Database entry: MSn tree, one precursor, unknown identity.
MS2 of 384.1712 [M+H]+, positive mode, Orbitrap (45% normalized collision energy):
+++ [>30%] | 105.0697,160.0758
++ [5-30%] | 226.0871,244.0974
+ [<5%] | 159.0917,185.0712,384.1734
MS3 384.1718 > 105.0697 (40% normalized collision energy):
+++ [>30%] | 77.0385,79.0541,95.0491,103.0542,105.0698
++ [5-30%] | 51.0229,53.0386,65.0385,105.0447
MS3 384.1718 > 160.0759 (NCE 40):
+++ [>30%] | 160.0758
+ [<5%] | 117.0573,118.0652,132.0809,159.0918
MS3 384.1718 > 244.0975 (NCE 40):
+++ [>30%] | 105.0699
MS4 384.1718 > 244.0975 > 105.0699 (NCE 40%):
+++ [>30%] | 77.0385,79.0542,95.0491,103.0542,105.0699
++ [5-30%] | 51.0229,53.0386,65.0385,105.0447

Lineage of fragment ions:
C24H22N3O2+ -(C16H13N3O2)-> C8H9+
formula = C24H21N3O2
smiles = Cc1cc(NC(=O)c2cccn(Cc3ccccc3C)c2=O)c2ccccc2n1
